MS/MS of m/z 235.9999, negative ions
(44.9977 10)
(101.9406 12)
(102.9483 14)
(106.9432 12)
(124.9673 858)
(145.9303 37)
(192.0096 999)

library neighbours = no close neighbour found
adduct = [M-H]-
neutral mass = 237.0071
formula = C8H6F3NO2S
neutral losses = CO2 (carbon dioxide) to 192.0096
groups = carboxylic acid; thiazole; trifluoromethyl
smiles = O=C(O)c1sc(C2CC2)nc1C(F)(F)F
instrument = Orbitrap ID-X
collision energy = NCE 15/20/60 merged
